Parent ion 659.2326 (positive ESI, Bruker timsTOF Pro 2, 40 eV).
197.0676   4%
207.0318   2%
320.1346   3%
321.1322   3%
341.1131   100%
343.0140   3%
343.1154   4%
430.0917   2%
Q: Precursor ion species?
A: [2M+Na]+
Q: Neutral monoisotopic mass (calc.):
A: 318.1229
Q: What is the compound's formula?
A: C17H14N6O
Q: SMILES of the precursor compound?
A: c1cnn(-c2cc(CNC(=O)c3n[nH]c4ccccc34)ccn2)c1
Q: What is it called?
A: N-{[2-(1H-pyrazol-1-yl)pyridin-4-yl]methyl}-1H-indazole-3-carboxamide
